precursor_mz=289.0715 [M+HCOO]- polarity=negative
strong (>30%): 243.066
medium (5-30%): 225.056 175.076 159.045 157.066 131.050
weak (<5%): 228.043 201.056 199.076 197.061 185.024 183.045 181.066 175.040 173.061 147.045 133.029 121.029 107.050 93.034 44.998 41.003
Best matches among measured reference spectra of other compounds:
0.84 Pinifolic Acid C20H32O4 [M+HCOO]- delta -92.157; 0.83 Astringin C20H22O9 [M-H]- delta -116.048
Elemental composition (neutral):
C14H12O4
Characteristic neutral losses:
CH2O2 (formic acid from the adduct) to 243.066
What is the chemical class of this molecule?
Phenylpropanoids and polyketides > Stilbenes
Metabolite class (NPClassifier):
Shikimates and Phenylpropanoids; Stilbenoids
SMILES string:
Oc1cccc(O)c1C=Cc1cc(O)cc(O)c1
What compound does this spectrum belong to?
Gnetol
From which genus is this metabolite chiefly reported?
Gnetum
Instrument:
Orbitrap ID-X
CE:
merged NCE 15/20/60
